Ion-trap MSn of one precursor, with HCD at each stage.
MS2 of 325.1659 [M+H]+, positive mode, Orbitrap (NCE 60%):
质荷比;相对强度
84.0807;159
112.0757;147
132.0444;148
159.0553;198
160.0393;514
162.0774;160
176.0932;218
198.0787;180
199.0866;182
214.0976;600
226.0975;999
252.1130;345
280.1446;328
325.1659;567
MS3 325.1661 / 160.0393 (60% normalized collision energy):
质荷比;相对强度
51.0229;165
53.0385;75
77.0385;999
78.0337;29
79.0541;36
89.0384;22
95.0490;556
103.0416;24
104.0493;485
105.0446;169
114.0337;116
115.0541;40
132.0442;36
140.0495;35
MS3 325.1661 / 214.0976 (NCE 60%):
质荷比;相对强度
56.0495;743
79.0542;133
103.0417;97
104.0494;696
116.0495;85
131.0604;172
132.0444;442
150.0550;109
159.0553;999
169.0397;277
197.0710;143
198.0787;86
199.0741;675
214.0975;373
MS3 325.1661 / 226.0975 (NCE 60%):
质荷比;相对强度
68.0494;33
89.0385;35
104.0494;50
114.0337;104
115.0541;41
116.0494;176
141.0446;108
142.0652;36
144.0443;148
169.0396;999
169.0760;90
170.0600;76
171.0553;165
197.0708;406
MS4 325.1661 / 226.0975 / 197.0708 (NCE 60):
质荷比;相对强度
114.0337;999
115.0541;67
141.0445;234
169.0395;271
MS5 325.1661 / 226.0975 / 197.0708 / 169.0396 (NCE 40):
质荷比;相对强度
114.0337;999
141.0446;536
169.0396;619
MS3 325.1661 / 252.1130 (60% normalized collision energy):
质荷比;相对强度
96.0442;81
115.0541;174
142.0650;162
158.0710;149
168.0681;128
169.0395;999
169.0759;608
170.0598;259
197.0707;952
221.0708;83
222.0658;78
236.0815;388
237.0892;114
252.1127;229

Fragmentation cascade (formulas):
C18H21N4O2+, minus C6H9NO gives C12H12N3O+
C18H21N4O2+, minus C5H9NO gives C13H12N3O+, minus CH3N gives C12H9N2O+, minus C2H4 gives C10H5N2O+
C18H21N4O2+, minus C3H7NO gives C15H14N3O+
formula	C18H20N4O2
smiles	CCc1nc(N2CCC(C(N)=O)CC2)c2oc3ccccc3c2n1
